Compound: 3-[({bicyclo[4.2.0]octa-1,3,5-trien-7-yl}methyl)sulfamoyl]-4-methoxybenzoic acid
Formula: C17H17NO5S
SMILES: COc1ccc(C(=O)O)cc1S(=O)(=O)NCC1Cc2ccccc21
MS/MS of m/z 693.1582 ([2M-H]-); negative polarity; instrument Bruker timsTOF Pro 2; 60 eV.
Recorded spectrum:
+++ (over 30%): 302.0863 [C16H16NO3S-],270.0602 [C15H12NO2S-],196.0448 [C9H10NO2S-],186.0221 [C7H8NO3S-],107.0389. ++ (5 to 30%): 156.9949 [C6H5O3S-],132.0821 [C9H10N-],130.0662 [C9H8N-].
